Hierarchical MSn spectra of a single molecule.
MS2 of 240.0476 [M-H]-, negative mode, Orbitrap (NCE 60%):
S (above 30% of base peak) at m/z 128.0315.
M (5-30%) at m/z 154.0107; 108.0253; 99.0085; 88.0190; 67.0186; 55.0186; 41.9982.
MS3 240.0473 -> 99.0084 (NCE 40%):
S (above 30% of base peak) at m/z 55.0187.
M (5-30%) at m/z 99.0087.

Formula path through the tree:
C11H8F2NO3- -(C7H5F2N)-> C4H3O3-
Top-ranked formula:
C11H9F2NO3
What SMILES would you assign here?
O=C(O)C1CC(=O)N(c2cc(F)cc(F)c2)C1
